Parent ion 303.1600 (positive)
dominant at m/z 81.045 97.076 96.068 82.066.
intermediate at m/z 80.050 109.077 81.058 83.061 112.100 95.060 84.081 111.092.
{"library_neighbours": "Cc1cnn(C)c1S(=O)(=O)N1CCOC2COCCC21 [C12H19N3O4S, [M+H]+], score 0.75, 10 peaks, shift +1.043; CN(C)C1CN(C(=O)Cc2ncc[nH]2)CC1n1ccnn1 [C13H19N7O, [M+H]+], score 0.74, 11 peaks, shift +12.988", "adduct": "[M+H]+", "neutral_mass": "302.1525", "formula": "C11H22N6O2S", "precursor_ion": "C11H23N6O2S+", "groups": "tertiary amine, sulfonamide, pyrrolidine", "smiles": "CN(C)C1CN(CCNS(C)(=O)=O)CC1n1ccnn1", "instrument": "Bruker timsTOF Pro 2", "collision_energy": "60 eV", "ccs": "164.1"}
